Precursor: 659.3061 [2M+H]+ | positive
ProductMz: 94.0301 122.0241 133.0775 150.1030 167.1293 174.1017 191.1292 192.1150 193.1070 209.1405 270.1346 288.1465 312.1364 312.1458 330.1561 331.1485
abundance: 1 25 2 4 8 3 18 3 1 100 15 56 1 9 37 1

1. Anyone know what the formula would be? C16H19N5O3
2. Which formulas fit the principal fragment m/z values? 330.1561 C16H20N5O3+, 288.1465 C14H18N5O2+, 209.1405 C10H17N4O+
3. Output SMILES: CC(=O)Nc1c[nH]nc1C1CCCN(C(=O)c2cccnc2O)C1
4. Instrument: Bruker timsTOF Pro 2
5. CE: 60 eV
6. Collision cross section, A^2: 241.6
